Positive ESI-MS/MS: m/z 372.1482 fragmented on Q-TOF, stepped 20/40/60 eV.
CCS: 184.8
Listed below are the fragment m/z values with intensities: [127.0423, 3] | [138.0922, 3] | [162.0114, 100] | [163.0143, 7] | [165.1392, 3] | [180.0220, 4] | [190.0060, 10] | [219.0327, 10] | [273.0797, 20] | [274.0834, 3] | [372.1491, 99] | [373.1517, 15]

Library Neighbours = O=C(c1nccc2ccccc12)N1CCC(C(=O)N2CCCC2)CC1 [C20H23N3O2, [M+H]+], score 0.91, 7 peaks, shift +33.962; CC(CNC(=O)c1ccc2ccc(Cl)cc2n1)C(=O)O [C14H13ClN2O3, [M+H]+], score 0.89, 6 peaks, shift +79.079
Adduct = [M+H]+
Formula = C20H22ClN3O2
Fragments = 273.0797 C15H14ClN2O+; 219.0327 C11H8ClN2O+; 190.0060 C10H5ClNO+; 162.0114 C9H5ClN+; 127.0423 C9H5N+
Smiles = O=C(c1ccc2ccc(Cl)cc2n1)N1CCC(N2CCCCC2=O)CC1
